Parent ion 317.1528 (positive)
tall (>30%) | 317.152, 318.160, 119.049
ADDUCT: [M]+
FORMULA: C20H19N3O
FRAGMENTS: 119.049 C8H7O+
GROUPS: amide; aniline nitrogen; benzene ring; pyridine
NAME: 3-Methyl-N-(4-((pyridin-3-ylmethyl)amino)phenyl)benzamide
SMILES: Cc1cccc(C(=O)Nc2ccc(NCc3cccnc3)cc2)c1
INSTRUMENT: Orbitrap ID-X
COLLISION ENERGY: NCE 20
